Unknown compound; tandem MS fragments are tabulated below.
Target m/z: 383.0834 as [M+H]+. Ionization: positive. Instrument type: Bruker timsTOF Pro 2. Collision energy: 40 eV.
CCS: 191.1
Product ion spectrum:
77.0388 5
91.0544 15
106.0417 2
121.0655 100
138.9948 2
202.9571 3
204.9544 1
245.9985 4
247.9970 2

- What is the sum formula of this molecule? C17H19ClN2O4S
- Can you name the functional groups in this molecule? amide, methoxy, sulfonamide, benzene ring, aryl chloride
- Structure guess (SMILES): COc1cccc(CNC(=O)c2cc(S(=O)(=O)N(C)C)ccc2Cl)c1
